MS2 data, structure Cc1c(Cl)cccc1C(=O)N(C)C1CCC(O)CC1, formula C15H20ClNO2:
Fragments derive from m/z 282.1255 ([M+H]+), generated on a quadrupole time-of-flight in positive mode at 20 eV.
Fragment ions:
strong (>30%): 184.0532 [C9H11ClNO+] 282.1262 [C15H21ClNO2+]
medium (5-30%): 153.0108 [C8H6ClO+] 264.1160 [C15H19ClNO+]
weak (<5%): 81.0709 [C6H9+] 166.0422 [C9H9ClN+]
Collision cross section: 165.1
